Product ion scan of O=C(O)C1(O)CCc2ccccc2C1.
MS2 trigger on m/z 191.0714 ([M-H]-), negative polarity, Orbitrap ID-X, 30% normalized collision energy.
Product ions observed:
Major: 129.0710 [C10H9-] / 173.0605 [C11H9O2-] | Moderate: 145.0658 [C10H9O-] / 191.0711 [C11H11O3-] | Minor: 143.0502 [C10H7O-]
